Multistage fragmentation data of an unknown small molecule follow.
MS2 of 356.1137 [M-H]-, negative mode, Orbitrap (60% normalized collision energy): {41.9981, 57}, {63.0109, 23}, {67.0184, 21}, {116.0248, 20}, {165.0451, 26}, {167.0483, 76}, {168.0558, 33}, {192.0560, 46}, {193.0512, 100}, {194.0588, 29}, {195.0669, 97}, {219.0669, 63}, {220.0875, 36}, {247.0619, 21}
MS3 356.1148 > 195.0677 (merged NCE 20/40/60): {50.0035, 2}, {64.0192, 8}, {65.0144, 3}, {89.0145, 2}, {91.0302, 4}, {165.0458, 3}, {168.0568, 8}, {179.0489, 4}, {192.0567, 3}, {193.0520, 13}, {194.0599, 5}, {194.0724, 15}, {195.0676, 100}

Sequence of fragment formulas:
C20H14N5O2- -(C9H7NO2)-> C11H7N4-
- What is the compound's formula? C20H15N5O2
- Structure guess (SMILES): n1cccc(-c2cc(C(=O)NCC#C)c3cnn(Cc4ccco4)c3n2)c1
